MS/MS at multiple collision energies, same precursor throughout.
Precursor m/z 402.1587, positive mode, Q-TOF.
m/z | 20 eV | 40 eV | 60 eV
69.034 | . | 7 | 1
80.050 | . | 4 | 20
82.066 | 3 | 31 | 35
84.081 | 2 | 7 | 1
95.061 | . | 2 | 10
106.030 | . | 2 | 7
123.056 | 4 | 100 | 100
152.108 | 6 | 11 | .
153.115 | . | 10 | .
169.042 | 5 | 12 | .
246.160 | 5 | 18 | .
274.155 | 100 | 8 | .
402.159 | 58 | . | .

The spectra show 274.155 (C15H20N3O2+) as the strongest signal at low energy, with 123.056 (C6H7N2O+) taking its place at high energy.
Name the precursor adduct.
[M+H]+
Molecular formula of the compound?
C21H24ClN3O3
Any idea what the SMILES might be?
CC(C)(Oc1ccc(Cl)cc1)C(=O)N1CCC(NC(=O)c2ccncc2)CC1
Q: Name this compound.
N-{1-[2-(4-chlorophenoxy)-2-methylpropanoyl]piperidin-4-yl}pyridine-4-carboxamide
